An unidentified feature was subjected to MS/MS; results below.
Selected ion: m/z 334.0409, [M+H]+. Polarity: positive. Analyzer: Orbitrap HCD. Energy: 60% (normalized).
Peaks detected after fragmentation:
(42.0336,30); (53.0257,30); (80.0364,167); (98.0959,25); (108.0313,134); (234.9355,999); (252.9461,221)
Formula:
C11H16IN3O
Annotation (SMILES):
CC1CCCN(C(=O)c2nn(C)cc2I)C1
